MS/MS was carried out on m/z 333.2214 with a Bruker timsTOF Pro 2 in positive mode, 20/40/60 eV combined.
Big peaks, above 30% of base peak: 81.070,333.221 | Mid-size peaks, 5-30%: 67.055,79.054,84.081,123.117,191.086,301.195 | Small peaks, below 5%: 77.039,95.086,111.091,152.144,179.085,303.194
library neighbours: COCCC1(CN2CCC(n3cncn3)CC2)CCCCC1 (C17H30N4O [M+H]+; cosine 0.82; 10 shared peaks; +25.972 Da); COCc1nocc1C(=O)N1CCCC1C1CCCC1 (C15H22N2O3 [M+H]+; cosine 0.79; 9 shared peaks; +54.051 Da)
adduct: [M+H]+
neutral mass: 332.2134
formula: C16H32N2O3S
precursor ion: C16H33N2O3S+
diagnostic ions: 84.081 = tetrahydropyridinium (piperidine type)
smiles: COCCC1(CN2CCCC(NS(C)(=O)=O)C2)CCCCC1
